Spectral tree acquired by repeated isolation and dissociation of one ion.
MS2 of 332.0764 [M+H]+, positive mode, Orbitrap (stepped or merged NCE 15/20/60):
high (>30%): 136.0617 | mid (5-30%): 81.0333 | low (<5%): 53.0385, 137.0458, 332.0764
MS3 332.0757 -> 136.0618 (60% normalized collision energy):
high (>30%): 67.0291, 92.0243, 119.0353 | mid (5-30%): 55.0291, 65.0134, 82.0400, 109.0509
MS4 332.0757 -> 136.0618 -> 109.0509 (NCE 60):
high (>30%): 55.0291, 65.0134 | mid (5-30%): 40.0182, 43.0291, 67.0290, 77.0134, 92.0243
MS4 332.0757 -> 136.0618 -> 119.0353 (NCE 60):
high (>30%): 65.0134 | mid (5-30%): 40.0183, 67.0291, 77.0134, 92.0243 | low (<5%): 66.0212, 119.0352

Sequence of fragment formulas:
C10H15N5O6P+ -(C5H9O6P)-> C5H6N5+ -(CHN)-> C4H5N4+
C10H15N5O6P+ -(C5H9O6P)-> C5H6N5+ -(H3N)-> C5H3N4+
Q: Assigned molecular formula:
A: C10H14N5O6P
Q: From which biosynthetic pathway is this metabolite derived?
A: Carbohydrates; Nucleosides; Purine nucleos(t)ides
Q: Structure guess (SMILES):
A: Nc1ncnc2c1ncn2C1CC(O)C(COP(=O)(O)O)O1
